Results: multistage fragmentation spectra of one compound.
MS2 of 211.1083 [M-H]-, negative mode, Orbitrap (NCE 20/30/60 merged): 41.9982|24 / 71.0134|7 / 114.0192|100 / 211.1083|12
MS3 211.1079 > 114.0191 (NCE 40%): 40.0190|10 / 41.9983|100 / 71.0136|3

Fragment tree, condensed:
C10H15N2O3- -(C6H11N)-> C4H4NO3-
{"formula": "C10H16N2O3", "smiles": "CC(NC(=O)N1CC2CCC1C2)C(=O)O"}
